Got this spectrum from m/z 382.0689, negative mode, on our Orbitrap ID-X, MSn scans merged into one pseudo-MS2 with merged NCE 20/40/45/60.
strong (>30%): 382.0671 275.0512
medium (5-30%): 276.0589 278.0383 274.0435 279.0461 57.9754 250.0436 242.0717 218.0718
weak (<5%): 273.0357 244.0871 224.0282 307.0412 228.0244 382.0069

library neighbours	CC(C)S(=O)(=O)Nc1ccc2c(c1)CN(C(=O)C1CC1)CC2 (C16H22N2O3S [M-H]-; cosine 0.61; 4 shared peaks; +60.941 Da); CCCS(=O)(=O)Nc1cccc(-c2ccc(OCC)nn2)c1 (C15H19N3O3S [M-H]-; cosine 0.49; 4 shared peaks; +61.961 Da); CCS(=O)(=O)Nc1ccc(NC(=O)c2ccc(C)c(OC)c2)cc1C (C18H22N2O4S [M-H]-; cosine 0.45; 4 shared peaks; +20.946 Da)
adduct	[M-H]-
candidate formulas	C19H17N3O2S2 (-0.1 ppm), C13H22ClF4NOS2 (-1.5 ppm), C12H20ClFN5O2PS (+3.6 ppm), C11H21F3NO6PS (-4.6 ppm); 83 CHNOPSFCl formulas within 5 ppm
formula	C19H17N3O2S2
fragments	276.0589 C16H10N3S-, 274.0435 C16H8N3S-
smiles	c1nc2cc(Nc3ccnc4ccc(S(=O)(=O)C(C)C)cc34)ccc2s1
